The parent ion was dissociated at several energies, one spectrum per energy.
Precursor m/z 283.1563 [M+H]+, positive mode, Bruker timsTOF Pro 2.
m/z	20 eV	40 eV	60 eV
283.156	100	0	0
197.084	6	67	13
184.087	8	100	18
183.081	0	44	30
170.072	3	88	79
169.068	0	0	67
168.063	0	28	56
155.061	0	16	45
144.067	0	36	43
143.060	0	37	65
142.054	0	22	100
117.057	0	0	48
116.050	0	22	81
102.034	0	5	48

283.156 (C16H19N4O+) is most intense at low collision energy but is overtaken by 142.054 (C9H6N2+) at high collision energy.
FRAGMENTS: 197.084 C11H9N4+, 184.087 C11H10N3+, 170.072 C10H8N3+, 155.061 C10H7N2+, 144.067 C9H8N2+, 143.060 C9H7N2+, 142.054 C9H6N2+, 102.034 C7H4N+
FORMULA: C16H18N4O
SMILES: C1COCC(C)CN1c1cccc(-n2cccn2)c1C#N
NAME: 2-(6-methyl-1,4-oxazepan-4-yl)-6-(1H-pyrazol-1-yl)benzonitrile
